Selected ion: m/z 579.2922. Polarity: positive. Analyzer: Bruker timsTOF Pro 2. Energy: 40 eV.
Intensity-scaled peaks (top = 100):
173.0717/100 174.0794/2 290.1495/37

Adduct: [2M+H]+
Neutral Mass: 289.1426
Formula: C15H19N3O3
Smiles: O=C(CCOC(=O)c1ccc2c(c1)nc(C)n2C)N(C)C
Name: 2-(dimethylcarbamoyl)ethyl 1,2-dimethyl-1H-1,3-benzodiazole-5-carboxylate
